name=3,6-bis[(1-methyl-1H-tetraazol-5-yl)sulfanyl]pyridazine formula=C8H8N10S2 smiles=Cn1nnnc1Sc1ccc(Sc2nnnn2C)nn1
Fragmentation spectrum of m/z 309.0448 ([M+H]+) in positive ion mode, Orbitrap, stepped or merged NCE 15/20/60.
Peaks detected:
peak_mz: 45.9745,63.9434,83.0351,87.0010,113.9591,165.0229,198.0027
Rel. Int.: 0.45,0.25,0.23,0.84,0.21,1.00,0.62
